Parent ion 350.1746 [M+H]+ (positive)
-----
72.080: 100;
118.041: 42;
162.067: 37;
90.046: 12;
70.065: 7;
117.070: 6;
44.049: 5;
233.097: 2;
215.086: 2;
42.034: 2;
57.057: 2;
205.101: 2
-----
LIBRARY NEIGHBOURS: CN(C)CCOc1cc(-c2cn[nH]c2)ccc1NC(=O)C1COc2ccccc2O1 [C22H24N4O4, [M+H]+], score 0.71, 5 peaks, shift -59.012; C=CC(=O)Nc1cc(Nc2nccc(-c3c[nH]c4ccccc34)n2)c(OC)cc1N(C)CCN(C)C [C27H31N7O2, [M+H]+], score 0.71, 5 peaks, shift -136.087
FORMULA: C22H23NO3
FRAGMENTS: 162.067 C10H10O2+, 118.041 C8H6O+, 72.080 C4H10N+
RDBE: 12
SMILES: CN(C)CCOC(=O)c1ccc(COc2cccc3ccccc23)cc1
INSTRUMENT: Orbitrap ID-X
COLLISION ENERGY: NCE 60%
